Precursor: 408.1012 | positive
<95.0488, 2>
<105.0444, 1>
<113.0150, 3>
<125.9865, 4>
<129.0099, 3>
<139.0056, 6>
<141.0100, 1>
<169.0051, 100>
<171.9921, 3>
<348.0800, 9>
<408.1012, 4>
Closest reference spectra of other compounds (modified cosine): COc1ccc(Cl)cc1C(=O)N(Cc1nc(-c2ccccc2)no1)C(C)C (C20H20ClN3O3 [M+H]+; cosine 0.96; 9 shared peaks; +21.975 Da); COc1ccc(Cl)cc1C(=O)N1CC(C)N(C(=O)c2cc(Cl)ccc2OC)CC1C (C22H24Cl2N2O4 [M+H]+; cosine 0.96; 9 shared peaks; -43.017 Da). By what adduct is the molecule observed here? [M+H]+. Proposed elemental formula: C20H19ClFNO5. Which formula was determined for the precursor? C20H20ClFNO5+. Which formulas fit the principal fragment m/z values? 348.0800 C18H16ClFNO3+, 169.0051 C8H6ClO2+, 125.9865 C6H3ClO+. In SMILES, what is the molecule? COC(=O)C1CC(Oc2ccccc2F)CN1C(=O)c1cc(Cl)ccc1OC. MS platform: Orbitrap ID-X. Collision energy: stepped or merged NCE 20/30/60.
